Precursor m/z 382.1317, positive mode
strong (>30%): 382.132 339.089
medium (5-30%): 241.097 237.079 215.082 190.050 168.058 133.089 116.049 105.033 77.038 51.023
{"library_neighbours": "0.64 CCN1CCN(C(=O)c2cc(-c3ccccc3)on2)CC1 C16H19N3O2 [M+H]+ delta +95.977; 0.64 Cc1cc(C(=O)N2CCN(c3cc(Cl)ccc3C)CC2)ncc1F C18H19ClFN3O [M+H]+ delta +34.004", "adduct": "[M+H]+", "neutral_mass": "381.1244", "formula": "C21H20ClN3O2", "groups": "amide; aniline nitrogen; benzene ring; piperazine; aryl chloride", "name": "1-(5-chloro-2-methylphenyl)-4-[(5-phenyl-3-isoxazolyl)carbonyl]piperazine", "smiles": "Cc1ccc(Cl)cc1N1CCN(C(=O)c2cc(-c3ccccc3)on2)CC1", "instrument": "Orbitrap ID-X, MSn scans merged into one pseudo-MS2", "collision_energy": "NCE 20/40/45/60 merged"}
